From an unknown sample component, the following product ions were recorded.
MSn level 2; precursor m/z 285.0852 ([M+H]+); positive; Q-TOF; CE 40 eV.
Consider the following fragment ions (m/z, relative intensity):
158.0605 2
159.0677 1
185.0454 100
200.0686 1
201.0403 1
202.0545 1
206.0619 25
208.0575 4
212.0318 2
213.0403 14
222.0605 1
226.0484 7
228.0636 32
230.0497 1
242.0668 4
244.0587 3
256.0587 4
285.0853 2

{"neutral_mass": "284.0773", "formula": "C13H11F3N2O2", "rdbe": "8", "smiles": "CNC(=O)c1cnc2ccc(OC)cc2c1C(F)(F)F"}
